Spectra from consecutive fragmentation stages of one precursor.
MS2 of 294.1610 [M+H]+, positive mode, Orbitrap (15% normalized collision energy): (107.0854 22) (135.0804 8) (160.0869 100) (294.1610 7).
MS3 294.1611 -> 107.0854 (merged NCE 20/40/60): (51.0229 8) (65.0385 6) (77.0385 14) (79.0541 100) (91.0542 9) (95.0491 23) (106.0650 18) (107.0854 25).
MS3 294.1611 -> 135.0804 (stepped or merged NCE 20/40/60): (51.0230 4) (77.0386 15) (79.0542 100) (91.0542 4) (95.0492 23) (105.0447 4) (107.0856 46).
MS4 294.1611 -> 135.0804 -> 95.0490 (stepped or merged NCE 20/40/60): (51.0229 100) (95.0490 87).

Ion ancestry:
C18H20N3O+ -(C10H9N3O)-> C8H11+
C18H20N3O+ -(C9H9N3)-> C9H11O+ -(C3H4)-> C6H7O+
- Formula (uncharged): C18H19N3O
- Structural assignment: O=C(Nc1[nH]ncc1-c1ccccc1)C1CC2C=CC1CC2
- Record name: rac-(1R,2R,4R)-N-(4-phenyl-1H-pyrazol-5-yl)bicyclo[2.2.2]oct-5-ene-2-carboxamide
